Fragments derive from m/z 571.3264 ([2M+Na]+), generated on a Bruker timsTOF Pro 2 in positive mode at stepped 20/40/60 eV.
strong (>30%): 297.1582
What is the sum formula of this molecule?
C16H22N2O2
What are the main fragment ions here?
297.1582 C16H22N2NaO2+
